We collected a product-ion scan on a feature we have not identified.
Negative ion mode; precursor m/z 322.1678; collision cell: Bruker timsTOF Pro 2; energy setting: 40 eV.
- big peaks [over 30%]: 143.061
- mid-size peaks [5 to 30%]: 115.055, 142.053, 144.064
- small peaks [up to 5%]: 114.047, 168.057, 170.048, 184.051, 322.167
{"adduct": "[M-H]-", "neutral_mass": "323.1746", "precursor_ion": "C18H20N5O-", "fragments": "184.051 C10H6N3O-, 143.061 C9H7N2-, 142.053 C9H6N2-", "formula": "C18H21N5O", "rdbe": "11", "groups": "amide, benzene ring, pyrazole", "smiles": "CCC(NC(=O)c1c[nH]nc1-c1ccccc1)c1cnn(CC)c1"}
